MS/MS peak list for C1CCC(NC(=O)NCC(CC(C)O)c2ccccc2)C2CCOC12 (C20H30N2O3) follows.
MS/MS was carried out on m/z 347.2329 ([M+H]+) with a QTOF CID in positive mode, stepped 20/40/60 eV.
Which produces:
(347.233, 72);(329.223, 36);(205.133, 9);(180.139, 99);(162.128, 26);(145.102, 100);(142.123, 99);(130.077, 14);(126.093, 9);(125.097, 32);(120.082, 14);(119.086, 20);(117.070, 37);(107.086, 32);(105.070, 18);(103.055, 11);(91.055, 77);(81.070, 16);(79.054, 37)
